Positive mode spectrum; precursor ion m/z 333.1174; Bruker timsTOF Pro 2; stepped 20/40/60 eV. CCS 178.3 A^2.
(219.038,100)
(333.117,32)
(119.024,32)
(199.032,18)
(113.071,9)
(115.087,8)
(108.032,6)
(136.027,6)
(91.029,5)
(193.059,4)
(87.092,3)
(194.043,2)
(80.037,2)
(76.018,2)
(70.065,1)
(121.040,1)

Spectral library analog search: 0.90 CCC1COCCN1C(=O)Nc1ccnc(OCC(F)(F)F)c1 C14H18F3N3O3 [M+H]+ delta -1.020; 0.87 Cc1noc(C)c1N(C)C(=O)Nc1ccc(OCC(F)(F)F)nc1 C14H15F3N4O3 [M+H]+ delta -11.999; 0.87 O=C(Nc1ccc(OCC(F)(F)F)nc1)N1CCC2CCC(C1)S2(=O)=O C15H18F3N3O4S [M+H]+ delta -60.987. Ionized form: [M+H]+. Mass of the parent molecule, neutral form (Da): 332.1096. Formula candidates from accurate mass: C13H15F3N4O3 (+1.5 ppm), C10H20Cl2F2N6 (+2.0 ppm), C11H20N6O2S2 (+3.6 ppm), C13H21ClN4O2S (+8.3 ppm), C12H23Cl2FN2O3 (+9.5 ppm); 73 CHNOPSFCl formulas within 10 ppm. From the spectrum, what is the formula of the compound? C13H15F3N4O3. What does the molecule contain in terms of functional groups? lactam; urea; pyridine; piperazine; trifluoromethyl. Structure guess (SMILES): CC1C(=O)NCCN1C(=O)Nc1ccnc(OCC(F)(F)F)c1.
